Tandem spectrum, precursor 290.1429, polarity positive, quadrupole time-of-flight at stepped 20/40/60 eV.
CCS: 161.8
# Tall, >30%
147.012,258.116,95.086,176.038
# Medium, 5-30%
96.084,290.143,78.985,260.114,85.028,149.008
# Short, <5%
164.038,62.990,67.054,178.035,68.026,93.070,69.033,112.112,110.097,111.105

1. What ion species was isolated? [M+H]+
2. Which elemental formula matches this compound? C13H23NO4S
3. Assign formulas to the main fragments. 258.116 C12H20NO3S+, 176.038 C6H10NO3S+, 147.012 C5H7O3S+, 95.086 C7H11+, 78.985 CH3O2S+
4. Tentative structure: COC1CCN(C(=O)C2(S(C)(=O)=O)CC2)CC1(C)C
5. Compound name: 1-(1-methanesulfonylcyclopropanecarbonyl)-4-methoxy-3,3-dimethylpiperidine
